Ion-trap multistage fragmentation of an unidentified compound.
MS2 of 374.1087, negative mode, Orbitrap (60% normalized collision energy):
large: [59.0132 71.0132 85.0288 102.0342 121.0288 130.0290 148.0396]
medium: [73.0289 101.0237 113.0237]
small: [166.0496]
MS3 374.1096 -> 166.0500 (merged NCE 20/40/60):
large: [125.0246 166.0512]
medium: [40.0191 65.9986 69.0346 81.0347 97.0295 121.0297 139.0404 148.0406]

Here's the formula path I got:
C15H20NO10- -(C7H12O7)-> C8H8NO3-
ADDUCT	[M+HCOO]-
FORMULA	C14H19NO8
SMILES	N#CC=C1C=CC(O)C(O)C1OC1OC(CO)C(O)C(O)C1O
NAME	Lithospermoside
